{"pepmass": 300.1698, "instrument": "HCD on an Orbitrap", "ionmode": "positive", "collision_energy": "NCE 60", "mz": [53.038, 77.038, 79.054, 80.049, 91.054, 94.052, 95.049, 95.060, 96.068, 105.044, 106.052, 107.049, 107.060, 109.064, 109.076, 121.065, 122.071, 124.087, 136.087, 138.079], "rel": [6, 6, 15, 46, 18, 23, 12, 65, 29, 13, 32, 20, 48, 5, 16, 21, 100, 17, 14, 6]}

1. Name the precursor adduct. [M+H]+
2. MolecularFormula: C17H21N3O2
3. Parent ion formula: C17H22N3O2+
4. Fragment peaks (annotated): 122.071 C6H8N3+; 121.065 C8H9O+; 107.060 C6H7N2+; 106.052 C6H6N2+; 96.068 C5H8N2+; 95.060 C5H7N2+; 94.052 C5H6N2+; 80.049 C5H6N+
5. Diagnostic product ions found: 91.054 = benzyl/tropylium
6. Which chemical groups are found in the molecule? amide, benzene ring, pyrazole
7. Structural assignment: CC(C)c1ccccc1OCC(=O)N1CCc2[nH]ncc2C1
